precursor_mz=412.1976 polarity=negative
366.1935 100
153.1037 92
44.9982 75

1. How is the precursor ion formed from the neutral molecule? [M+HCOO]-
2. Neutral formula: C20H25N5O2
3. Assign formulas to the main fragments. 366.1935 C20H24N5O2-; 153.1037 C8H13N2O-
4. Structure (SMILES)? O=C(NC1CC1)C1CCCN1C(=O)NCc1cnn(Cc2ccccc2)c1
5. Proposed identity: N1-[(1-benzyl-1H-pyrazol-4-yl)methyl]-N2-cyclopropylpyrrolidine-1,2-dicarboxamide
6. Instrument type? Orbitrap ID-X
7. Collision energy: 15% (normalized)
